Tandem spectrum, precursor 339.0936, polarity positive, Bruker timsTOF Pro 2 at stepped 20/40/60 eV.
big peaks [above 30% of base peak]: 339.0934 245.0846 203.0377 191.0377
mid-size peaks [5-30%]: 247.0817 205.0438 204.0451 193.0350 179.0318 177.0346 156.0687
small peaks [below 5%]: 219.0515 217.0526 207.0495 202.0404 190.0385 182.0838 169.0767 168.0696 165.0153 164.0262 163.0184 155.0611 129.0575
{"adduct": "[M+H]+", "formula": "C16H19ClN2O2S", "smiles": "Clc1ccc2nccc(N3CCC(S(=O)(=O)CC)CC3)c2c1", "name": "6-chloro-4-[4-(ethanesulfonyl)piperidin-1-yl]quinoline"}
